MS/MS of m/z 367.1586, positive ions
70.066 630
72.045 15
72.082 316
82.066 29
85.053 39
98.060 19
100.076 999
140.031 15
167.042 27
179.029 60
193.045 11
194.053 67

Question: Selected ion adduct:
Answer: [M+H]+
Question: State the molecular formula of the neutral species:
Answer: C17H20F2N4O3
Question: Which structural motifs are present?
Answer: tertiary amine; aniline nitrogen; benzene ring; morpholine; aryl fluoride
Question: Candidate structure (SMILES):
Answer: CN1CCOC(c2nc(-c3cc(F)c(N4CCOCC4)c(F)c3)no2)C1
Question: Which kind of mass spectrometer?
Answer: Bruker timsTOF Pro 2
Question: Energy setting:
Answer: 60 eV
Question: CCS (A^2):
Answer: 201.4
